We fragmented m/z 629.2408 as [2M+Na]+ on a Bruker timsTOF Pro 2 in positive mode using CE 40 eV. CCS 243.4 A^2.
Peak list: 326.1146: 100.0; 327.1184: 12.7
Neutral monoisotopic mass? 303.1253
Q: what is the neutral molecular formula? C12H21N3O4S
Precursor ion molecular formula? C24H42N6NaO8S2+
Product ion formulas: 326.1146 C12H21N3NaO4S+
